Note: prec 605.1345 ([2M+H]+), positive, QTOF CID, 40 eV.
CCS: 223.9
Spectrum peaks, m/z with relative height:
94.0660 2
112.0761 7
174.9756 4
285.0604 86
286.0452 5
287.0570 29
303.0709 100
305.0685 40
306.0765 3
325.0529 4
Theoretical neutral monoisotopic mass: 302.0634. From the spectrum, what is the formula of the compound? C13H13ClF2N2O2. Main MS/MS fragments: 174.9756 C7H2ClF2O+; 112.0761 C6H10NO+. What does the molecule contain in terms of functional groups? amide, lactam, benzene ring, aryl fluoride, aryl chloride. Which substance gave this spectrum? 4-chloro-2,5-difluoro-N-{[(2R)-6-oxopiperidin-2-yl]methyl}benzamide. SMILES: O=C1CCCC(CNC(=O)c2cc(F)c(Cl)cc2F)N1.
